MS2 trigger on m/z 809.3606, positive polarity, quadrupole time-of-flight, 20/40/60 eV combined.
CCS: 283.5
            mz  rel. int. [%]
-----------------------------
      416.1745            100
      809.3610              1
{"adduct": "[2M+Na]+", "neutral_mass": "393.1853", "formula": "C23H24FN3O2", "fragments": "416.1745 C23H24FN3NaO2+"}
